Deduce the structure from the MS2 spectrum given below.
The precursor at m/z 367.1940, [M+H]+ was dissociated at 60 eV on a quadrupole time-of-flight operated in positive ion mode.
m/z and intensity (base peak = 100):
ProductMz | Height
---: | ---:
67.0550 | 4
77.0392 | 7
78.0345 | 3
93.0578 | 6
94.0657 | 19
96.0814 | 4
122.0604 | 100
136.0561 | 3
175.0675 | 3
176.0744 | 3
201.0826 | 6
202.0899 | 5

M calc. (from [M+H]+): 367.1940 - 1.0073 = 366.1867 Da
Formula: C21H23FN4O, +3.1 ppm, RDBE 12 (one of 54 candidates at 10 ppm).
Going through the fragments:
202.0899 C12H11FN2+, loss of C9H13N2O
201.0826 C12H10FN2+, loss of C9H14N2O
122.0604 C7H8NO+, loss of C14H16FN3
96.0814 C6H10N+, loss of C15H14FN3O
67.0550 C5H7+, loss of C16H17FN4O
Structure: Cc1ccn(C)c1C(=O)N1CCCCC1c1nc(-c2cccc(F)c2)c[nH]1 (C21H23FN4O).
